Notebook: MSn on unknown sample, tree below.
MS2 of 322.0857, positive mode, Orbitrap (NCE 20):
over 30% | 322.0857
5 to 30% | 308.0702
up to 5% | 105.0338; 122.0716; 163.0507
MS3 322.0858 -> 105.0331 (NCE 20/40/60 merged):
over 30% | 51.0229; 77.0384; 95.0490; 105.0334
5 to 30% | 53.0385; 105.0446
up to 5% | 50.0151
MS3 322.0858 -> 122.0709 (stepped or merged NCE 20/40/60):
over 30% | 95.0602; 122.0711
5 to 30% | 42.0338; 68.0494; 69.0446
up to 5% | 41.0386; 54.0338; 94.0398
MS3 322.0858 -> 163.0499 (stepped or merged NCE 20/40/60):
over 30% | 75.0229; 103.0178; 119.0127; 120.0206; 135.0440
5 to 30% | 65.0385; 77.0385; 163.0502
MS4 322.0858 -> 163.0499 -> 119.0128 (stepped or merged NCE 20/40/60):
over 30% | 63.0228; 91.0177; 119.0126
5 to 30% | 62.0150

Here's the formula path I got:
C14H16N3O4S+ -(C7H11N3O3S)-> C7H5O+
C14H16N3O4S+ -(C8H8O4S)-> C6H8N3+
- Precursor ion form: [M+H]+
- State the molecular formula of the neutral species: C14H15N3O4S
- Assigned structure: c1cc(C(=O)OC)ccc1S(=O)(=O)N1CCn2nccc2C1
